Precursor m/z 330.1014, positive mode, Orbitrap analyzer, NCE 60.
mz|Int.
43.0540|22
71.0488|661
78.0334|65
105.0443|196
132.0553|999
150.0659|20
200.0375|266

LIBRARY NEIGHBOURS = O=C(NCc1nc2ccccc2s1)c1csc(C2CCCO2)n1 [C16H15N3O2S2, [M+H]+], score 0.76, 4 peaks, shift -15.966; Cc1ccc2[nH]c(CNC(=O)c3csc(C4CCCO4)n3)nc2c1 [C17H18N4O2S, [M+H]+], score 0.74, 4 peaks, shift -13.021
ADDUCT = [M+H]+
CANDIDATE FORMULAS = C14H17ClFN3O3 (-0.4 ppm), C15H15N5O2S (-1.6 ppm), C10H15F4N5OS (+2.4 ppm), C15H12F5N3 (-3.1 ppm), C17H16ClN3O2 (+3.1 ppm); 28 CHNOPSFCl formulas within 5 ppm
FORMULA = C15H15N5O2S
FRAGMENTS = 132.0553 C7H6N3+; 71.0488 C4H7O+
SMILES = O=C(NCc1nc2ncccc2[nH]1)c1csc(C2CCCO2)n1
